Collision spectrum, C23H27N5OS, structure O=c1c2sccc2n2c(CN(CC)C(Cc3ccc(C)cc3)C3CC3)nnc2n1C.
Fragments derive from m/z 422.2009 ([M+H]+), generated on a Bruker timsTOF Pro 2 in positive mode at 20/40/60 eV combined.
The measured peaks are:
30-100%: 105.0707	207.0344	216.1756 | 5-30%: 159.1176	219.0343	264.0921	365.1439	422.2025 | 0-5%: 77.0395	79.0550	103.0548	150.0014	192.0109
